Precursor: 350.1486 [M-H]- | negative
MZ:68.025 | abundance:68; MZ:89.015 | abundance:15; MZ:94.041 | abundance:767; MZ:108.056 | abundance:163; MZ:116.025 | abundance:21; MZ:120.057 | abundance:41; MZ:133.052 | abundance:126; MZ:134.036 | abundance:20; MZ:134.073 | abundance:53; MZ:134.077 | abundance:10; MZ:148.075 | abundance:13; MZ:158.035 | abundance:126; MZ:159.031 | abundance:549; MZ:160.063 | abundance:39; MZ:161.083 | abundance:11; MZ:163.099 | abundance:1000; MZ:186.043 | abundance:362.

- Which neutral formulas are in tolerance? C16H17N9O (+0.8 ppm), C17H31Cl2NS (+1.3 ppm), C13H23F2N5O2S (+5.2 ppm), C10H19F2N9O3 (-5.7 ppm), C14H26ClF4NO2 (-8.4 ppm); 52 CHNOPSFCl formulas within 10 ppm
- Give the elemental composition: C16H17N9O
- Does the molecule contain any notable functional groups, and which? urea, pyridine, piperazine
- Any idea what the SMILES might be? O=C(Nc1cccnc1-n1cncn1)N1CCN(c2cnccn2)CC1
- Instrument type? Bruker timsTOF Pro 2
- CE: 40 eV
- CCS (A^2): 185.0
